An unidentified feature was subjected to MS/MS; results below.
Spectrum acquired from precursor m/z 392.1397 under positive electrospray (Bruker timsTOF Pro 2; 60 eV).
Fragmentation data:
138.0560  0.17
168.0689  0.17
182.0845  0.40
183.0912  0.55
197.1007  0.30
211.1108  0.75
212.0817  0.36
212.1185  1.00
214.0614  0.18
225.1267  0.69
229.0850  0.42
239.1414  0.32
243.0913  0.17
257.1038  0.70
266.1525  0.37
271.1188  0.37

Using [M+H]+, the arithmetic 392.1397 - 1.0073 gives 391.1324 Da for M.
Formula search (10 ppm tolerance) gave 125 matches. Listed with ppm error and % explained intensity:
C18H22F4NO2P 0.0 ppm, 100%
C16H19FN7O2P +0.6 ppm, 100%
C17H21N5O4S +2.6 ppm, 100%
Tied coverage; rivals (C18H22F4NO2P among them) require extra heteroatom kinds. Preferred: C17H21N5O4S, +2.6 ppm, RDBE 10.
What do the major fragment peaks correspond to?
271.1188 C14H15N4O2+, loss of C3H7NO2S
257.1038 C13H13N4O2+, loss of C4H9NO2S
243.0913 C9H15N4O2S+, loss of C8H7NO2
214.0614 C11H8N3O2+, loss of C6H14N2O2S
212.1185 C13H14N3+, loss of C4H8N2O4S
212.0817 C12H10N3O+, loss of C5H12N2O3S
Which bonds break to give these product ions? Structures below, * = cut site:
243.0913 *c1cc(N2CCN(S(C)(=O)=O)CC2)nc(*)n1
214.0614 *Cc1cc(*)nc(-c2ccc([N+](=O)[O-])cc2)n1
212.0817 *c1cc(CC)nc(-c2ccc([N+](*)=O)cc2)n1
Correct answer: CCc1cc(N2CCN(S(C)(=O)=O)CC2)nc(-c2ccc([N+](=O)[O-])cc2)n1 with formula C17H21N5O4S
